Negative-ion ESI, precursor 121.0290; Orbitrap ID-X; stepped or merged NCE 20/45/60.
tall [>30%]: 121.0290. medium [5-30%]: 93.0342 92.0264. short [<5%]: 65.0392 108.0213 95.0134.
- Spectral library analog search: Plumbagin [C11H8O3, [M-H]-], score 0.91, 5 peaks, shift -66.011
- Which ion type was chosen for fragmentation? [M-H]-
- Formula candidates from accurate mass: C2H7ClN4 (+2.9 ppm), C7H6O2 (-4.1 ppm)
- Elemental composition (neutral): C7H6O2
- Fragment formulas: 93.0342 C6H5O-, 92.0264 C6H4O-, 65.0392 C5H5-
- Can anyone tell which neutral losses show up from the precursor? CO (carbon monoxide) to 93.0342
- What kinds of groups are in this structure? aldehyde, phenol, benzene ring
- Structure, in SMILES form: O=Cc1cccc(O)c1
- Chemical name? 3-hydroxybenzaldehyde
